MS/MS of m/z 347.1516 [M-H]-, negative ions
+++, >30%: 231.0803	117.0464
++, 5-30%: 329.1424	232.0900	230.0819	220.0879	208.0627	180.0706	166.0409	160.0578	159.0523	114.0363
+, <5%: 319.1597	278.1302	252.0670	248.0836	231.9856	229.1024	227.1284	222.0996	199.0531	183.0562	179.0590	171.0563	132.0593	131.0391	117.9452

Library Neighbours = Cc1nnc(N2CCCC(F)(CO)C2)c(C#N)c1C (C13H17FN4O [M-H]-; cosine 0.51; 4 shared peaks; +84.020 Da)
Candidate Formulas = C20H20N4O2 (+0.7 ppm), C14H26Cl2N6 (-2.1 ppm), C12H21FN6O5 (+9.0 ppm); 62 CHNOPSFCl formulas within 10 ppm
Formula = C20H20N4O2
Fragments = 329.1424 C20H17N4O-, 232.0900 C15H10N3-, 220.0879 C14H10N3-, 117.0464 C7H5N2-, 114.0363 C8H4N-
Smiles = Cc1nc(C(=O)Nc2cccc(C(=O)N3CCCC3)c2C)ccc1C#N
Instrument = Bruker timsTOF Pro 2
Collision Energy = 60 eV
Ccs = 194.6
